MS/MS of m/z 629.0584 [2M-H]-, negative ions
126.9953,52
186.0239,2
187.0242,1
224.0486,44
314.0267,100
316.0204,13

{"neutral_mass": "315.0332", "formula": "C13H14ClNO4S", "smiles": "O=C(COc1ccccc1Cl)NC1(C(=O)O)CCSC1", "instrument": "Bruker timsTOF Pro 2", "collision_energy": "20/40/60 eV combined", "ccs": "235.5"}
